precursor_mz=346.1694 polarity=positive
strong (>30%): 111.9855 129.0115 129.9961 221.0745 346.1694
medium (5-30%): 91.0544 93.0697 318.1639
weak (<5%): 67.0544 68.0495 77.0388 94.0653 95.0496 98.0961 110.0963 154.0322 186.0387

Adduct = [M+H]+
Formula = C17H23N5OS
Precursor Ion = C17H24N5OS+
Groups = amide, piperidine, pyrrolidine, thiazole
Smiles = CC(C)(C)c1cn(C2CC3CCC(C2)N3C(=O)c2cscn2)nn1
Instrument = Orbitrap ID-X
Collision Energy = NCE 20/30/60 merged
